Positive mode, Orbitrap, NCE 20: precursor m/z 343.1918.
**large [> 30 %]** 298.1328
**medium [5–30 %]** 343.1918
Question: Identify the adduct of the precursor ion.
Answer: [M+H]+
Question: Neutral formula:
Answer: C14H26N6O2S
Question: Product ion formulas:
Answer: 298.1328 C12H20N5O2S+
Question: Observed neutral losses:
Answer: C2H7N (dimethylamine or ethylamine) to 298.1328
Question: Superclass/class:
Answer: Organonitrogen compounds / Amines
Question: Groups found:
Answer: sulfonamide; piperidine; pyrimidine
Question: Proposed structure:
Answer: C1CCCN(c2cc(C)nc(NCCNS(=O)(=O)N(C)C)n2)C1
